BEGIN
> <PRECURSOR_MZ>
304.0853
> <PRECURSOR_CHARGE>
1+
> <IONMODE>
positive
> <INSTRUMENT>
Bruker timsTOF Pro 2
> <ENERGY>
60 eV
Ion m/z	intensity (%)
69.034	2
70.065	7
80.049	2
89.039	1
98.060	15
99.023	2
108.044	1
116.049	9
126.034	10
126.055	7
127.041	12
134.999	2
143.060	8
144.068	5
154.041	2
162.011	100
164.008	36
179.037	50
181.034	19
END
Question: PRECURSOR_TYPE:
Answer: [M+H]+
Question: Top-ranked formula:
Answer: C15H14ClN3O2
Question: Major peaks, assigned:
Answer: 179.037 C9H8ClN2+, 162.011 C9H5ClN+, 98.060 C5H8NO+
Question: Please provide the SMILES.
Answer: O=C1CC(C(=O)Nc2ccc3cccc(Cl)c3n2)CCN1
